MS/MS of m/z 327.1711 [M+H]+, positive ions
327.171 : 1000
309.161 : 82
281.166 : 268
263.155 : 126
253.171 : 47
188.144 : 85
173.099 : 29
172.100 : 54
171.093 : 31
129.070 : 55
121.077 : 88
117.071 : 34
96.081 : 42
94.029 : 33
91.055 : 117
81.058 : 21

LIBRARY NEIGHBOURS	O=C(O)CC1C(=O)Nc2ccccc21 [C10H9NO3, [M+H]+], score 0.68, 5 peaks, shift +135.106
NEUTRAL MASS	326.1630
FORMULA	C19H22N2O3
FRAGMENTS	281.166 C18H21N2O+, 263.155 C18H19N2+, 188.144 C13H18N+, 121.077 C7H9N2+, 91.055 C7H7+
NEUTRAL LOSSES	CH2O2 (formic acid (or H2O + CO)) to 281.166
DIAGNOSTIC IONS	91.055 = benzyl/tropylium
GROUPS	carboxylic acid; alcohol; benzene ring; pyridine; piperidine
SMILES	O=C(O)c1cccc(N2CCCC(CO)(Cc3ccccc3)C2)n1
INSTRUMENT	Bruker timsTOF Pro 2
COLLISION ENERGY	stepped 20/40/60 eV
CCS	172.5
